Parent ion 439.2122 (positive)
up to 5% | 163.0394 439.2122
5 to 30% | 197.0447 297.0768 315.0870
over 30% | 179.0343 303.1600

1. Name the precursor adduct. [M+H]+
2. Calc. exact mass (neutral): 438.2042
3. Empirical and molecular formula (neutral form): C26H30O6
4. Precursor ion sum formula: C26H31O6+
5. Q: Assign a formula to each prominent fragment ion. 303.1600 C18H23O4+, 297.0768 C17H13O5+, 179.0343 C9H7O4+
6. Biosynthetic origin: Shikimates and Phenylpropanoids > Flavonoids
7. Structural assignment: C=C(C)C(CC=C(C)C)Cc1c(O)cc(OC)c2c1OC(c1ccc(O)cc1O)CC2=O
8. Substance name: Kurarinone
9. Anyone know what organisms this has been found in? Sophora flavescens, Megaselia flavescens, Sophora alopecuroides
10. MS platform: Orbitrap ID-X
11. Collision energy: NCE 20
